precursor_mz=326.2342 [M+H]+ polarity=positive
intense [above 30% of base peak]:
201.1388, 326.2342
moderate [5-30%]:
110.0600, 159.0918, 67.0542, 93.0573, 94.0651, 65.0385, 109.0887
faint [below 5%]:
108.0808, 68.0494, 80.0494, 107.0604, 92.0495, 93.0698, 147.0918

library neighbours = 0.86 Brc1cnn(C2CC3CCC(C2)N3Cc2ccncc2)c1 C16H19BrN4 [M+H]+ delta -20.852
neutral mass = 325.2266
formula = C19H27N5
fragments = 201.1388 C13H17N2+, 159.0918 C10H11N2+, 109.0887 C7H11N+, 108.0808 C7H10N+, 94.0651 C6H8N+, 93.0573 C6H7N+, 67.0542 C5H7+, 65.0385 C5H5+
groups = tertiary amine; pyridine; piperidine; pyrrolidine
smiles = CC(C)(C)c1cn(C2CC3CCC(C2)N3Cc2ccccn2)nn1
instrument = Orbitrap ID-X, MSn scans merged into one pseudo-MS2
collision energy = stepped or merged NCE 20/30/40/60
